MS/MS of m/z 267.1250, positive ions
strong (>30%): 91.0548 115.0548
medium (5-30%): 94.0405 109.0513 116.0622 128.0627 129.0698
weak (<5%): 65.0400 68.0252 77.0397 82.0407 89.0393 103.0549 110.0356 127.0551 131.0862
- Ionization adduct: [M+H]+
- What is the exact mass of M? 266.1168
- Which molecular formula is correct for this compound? C15H14N4O
- What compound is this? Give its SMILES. c1ccc(C2CC2Cc2nc(-c3ncc[nH]3)no2)cc1
- Identity: 3-(1H-imidazol-2-yl)-5-{[(1S,2R)-2-phenylcyclopropyl]methyl}-1,2,4-oxadiazole
- MS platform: Bruker timsTOF Pro 2
- Which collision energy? 60 eV
